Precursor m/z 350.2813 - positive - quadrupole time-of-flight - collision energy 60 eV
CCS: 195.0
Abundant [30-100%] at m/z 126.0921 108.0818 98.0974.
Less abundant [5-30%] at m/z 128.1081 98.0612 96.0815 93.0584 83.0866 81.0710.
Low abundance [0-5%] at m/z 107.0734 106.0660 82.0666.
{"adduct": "[M+H]+", "candidate_formulas": "C18H40NO3P (-1.6 ppm), C20H35N3O2 (+3.1 ppm), C15H36ClN7 (+5.6 ppm); 10 CHNOPSFCl formulas within 10 ppm", "formula": "C20H35N3O2", "fragments": "126.0921 C7H12NO+; 108.0818 C7H10N+; 98.0974 C6H12N+; 98.0612 C5H8NO+; 93.0584 C6H7N+", "smiles": "CN1CCC(C(=O)NC2CCCCC2NC(=O)C2CCCCC2)CC1"}
